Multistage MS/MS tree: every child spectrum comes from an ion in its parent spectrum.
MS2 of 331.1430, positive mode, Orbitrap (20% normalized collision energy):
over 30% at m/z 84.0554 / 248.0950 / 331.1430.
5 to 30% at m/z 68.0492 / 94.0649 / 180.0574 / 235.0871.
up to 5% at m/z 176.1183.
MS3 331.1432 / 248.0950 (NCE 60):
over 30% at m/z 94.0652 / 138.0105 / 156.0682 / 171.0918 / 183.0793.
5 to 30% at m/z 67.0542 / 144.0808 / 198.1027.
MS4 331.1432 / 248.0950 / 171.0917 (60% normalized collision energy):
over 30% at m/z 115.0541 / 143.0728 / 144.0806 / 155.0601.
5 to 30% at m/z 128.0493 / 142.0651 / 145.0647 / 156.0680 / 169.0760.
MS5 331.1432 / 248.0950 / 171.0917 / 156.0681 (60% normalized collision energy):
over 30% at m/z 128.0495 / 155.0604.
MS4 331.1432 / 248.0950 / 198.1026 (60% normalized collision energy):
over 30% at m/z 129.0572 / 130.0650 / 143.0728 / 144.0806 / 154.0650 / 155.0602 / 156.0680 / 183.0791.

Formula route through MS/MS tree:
C16H20ClN6+, minus C3H5N3 gives C13H15ClN3+, minus C2H4ClN gives C11H11N2+, minus CH3 gives C10H8N2+
C16H20ClN6+, minus C3H5N3 gives C13H15ClN3+, minus CH3Cl gives C12H12N3+
Q: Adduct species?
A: [M+H]+
Q: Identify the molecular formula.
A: C16H19ClN6
Q: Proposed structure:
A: CC(C)c1c(NCc2cnnn2C)cnn1-c1ccccc1Cl
Q: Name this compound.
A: 1-(2-chlorophenyl)-N-[(1-methyl-1H-1,2,3-triazol-5-yl)methyl]-5-(propan-2-yl)-1H-pyrazol-4-amine
